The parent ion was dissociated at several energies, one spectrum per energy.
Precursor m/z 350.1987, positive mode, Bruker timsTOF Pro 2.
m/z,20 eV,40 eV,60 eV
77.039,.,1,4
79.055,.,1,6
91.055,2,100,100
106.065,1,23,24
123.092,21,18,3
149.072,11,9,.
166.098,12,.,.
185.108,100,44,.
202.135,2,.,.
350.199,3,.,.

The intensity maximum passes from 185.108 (C12H13N2+) at low energy to 91.055 (C7H7+) at high energy.
1. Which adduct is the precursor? [M+H]+
2. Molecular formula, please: C20H23N5O
3. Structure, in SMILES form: O=C(NCc1cccc(C)n1)NC(C)c1cnn(Cc2ccccc2)c1
